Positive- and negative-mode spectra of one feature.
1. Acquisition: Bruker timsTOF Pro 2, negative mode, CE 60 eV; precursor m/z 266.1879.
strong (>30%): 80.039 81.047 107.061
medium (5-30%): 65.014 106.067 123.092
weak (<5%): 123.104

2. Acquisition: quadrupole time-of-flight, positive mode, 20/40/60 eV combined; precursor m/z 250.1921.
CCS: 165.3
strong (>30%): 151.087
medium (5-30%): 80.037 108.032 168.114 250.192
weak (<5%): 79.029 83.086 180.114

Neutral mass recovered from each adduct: 267.1952 from 266.1879 as [M-H]-; 267.1954 from 250.1921 as [M+H-H2O]+.
1. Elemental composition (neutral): C14H25N3O2
2. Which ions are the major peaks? from the [M+H-H2O]+ precursor, 168.114 C8H14N3O+, 151.087 C8H11N2O+, 108.032 C5H4N2O+, 80.037 C4H4N2+
3. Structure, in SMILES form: C(NC(=O)c1cc(CC(C)C)n[nH]1)C(C)(O)CCC
